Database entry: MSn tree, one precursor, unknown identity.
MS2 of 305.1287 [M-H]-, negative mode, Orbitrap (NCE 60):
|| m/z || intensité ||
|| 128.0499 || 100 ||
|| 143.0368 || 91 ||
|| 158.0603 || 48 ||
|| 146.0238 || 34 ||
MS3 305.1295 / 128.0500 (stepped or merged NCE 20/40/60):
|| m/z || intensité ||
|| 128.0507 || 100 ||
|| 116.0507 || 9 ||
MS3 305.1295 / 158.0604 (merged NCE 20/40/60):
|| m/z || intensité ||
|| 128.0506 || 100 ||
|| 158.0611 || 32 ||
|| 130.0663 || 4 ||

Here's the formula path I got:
C19H17N2O2-, minus C10H11NO2 gives C9H6N-
C19H17N2O2-, minus C9H9NO gives C10H8NO-
Top-ranked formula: C19H18N2O2
Compound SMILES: c1(NC(=O)c2ccnc3ccc(OC)cc23)ccccc1CC
